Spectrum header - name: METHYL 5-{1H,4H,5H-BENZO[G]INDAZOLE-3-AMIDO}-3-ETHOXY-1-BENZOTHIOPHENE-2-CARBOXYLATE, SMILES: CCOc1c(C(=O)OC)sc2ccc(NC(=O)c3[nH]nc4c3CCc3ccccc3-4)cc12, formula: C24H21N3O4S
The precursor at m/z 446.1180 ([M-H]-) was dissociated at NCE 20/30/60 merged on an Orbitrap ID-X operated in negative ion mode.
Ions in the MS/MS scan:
m/z (Th): 41.9979 116.0495 162.0004 167.0600 169.0756 189.9953 221.0133 328.0526 358.0623 384.0426 416.0683 417.0766 446.1159
Int.: 17 14 20 38 35 8 58 17 7 24 29 19 100
annotation: [CNO-] - - [C11H7N2-] [C11H9N2-] [C9H4NO2S-] - - - - [C22H14N3O4S-] [C22H15N3O4S-] [C24H20N3O4S-]
